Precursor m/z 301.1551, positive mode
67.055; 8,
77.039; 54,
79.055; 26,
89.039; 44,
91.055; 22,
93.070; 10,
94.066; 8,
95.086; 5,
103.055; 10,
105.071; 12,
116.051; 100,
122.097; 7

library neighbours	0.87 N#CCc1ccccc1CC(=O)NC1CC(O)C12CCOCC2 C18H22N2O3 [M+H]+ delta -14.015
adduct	[M+H]+
candidate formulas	C10H26ClN4O2P (-1.2 ppm), C17H20N2O3 (+1.4 ppm), C15H22F2N2S (+2.2 ppm), C12H20F4N2O2 (+5.8 ppm); 33 CHNOPSFCl formulas within 10 ppm
formula	C17H20N2O3
fragments	116.051 C8H6N+; 105.071 C8H9+; 103.055 C8H7+; 93.070 C7H9+; 91.055 C7H7+; 89.039 C7H5+; 79.055 C6H7+; 77.039 C6H5+
smiles	OC1CC(NC(=O)Cc2cccc(C#N)c2)C12CCOCC2
instrument	Bruker timsTOF Pro 2
collision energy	60 eV
ccs	173.2
